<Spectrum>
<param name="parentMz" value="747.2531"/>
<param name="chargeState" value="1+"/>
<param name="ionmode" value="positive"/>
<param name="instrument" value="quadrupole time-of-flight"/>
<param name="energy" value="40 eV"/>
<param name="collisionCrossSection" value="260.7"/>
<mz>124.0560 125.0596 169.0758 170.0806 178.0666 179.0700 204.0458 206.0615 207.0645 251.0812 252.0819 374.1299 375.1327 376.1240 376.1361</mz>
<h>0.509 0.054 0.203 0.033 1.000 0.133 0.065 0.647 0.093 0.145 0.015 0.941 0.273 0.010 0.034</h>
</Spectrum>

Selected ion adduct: [2M+H]+. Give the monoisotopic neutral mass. 373.1227. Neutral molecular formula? C22H16FN3O2. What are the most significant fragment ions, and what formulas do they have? 374.1299 C22H17FN3O2+; 178.0666 C10H9FNO+; 124.0560 C7H7FN+. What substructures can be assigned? lactam, benzene ring, aryl fluoride. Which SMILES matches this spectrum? O=C1CC(c2nc(-c3ccc4ccccc4c3)no2)CN1c1ccccc1F.
